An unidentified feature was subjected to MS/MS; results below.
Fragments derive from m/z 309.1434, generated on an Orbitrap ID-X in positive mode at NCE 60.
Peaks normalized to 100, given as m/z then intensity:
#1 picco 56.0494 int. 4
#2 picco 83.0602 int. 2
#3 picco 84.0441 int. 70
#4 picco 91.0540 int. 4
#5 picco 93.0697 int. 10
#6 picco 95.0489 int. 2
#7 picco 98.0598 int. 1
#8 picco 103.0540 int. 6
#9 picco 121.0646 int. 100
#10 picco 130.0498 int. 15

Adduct [M+H]+ -> M = 309.1434 - 1.0073 = 308.1361 Da
Entry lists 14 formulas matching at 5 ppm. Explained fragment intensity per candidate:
C9H21N6O4P -0.2 ppm, 97%
C15H20N2O5 -3.6 ppm, 100%
C13H19F3N2O3 +4.4 ppm, 97%
C15H20N2O5 explains the most fragment signal, so it is taken as the formula (-3.6 ppm, 7 rings plus double bonds).
Going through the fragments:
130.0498 C5H8NO3+, loss of C10H13NO2
121.0646 C8H9O+, loss of C7H12N2O4
103.0540 C8H7+, loss of C7H14N2O5
93.0697 C7H9+, loss of C8H12N2O5
91.0540 C7H7+, loss of C8H14N2O5; benzyl/tropylium
84.0441 C4H6NO+, loss of C11H15NO4
56.0494 C3H6N+, loss of C12H15NO5
Matched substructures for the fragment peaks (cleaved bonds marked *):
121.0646 *CCc1ccc(O)cc1
103.0540 *CCc1ccc(*)cc1
93.0697 *Cc1ccc(*)cc1
91.0540 *Cc1ccc(*)cc1
Predicted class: Phenols / 1-hydroxy-2-unsubstituted benzenoids
The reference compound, CC(=O)NC(CCC(=O)O)C(=O)NCCc1ccc(O)cc1, has the formula C15H20N2O5.
